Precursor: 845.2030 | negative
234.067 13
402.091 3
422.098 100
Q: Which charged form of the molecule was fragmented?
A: [2M-H]-
Q: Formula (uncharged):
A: C22H18FN3O3S
Q: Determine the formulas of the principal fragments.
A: 234.067 C14H8N3O-
Q: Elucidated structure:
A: c1cc(-c2nc3ccccc3[nH]2)ccc1NC(=O)c1cc(S(=O)(=O)CC)ccc1F
Q: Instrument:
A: Bruker timsTOF Pro 2
Q: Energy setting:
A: 40 eV
Q: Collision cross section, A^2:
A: 281.8
